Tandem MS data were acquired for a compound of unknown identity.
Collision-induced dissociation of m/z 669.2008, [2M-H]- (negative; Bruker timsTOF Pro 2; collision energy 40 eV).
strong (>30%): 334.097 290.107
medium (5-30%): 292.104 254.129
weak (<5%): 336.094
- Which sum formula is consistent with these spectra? C16H18ClN3O3
- Which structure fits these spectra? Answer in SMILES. c1nn(C(C)(C)C)c(C)c1C(=O)Nc1ccc(Cl)c(C(=O)O)c1
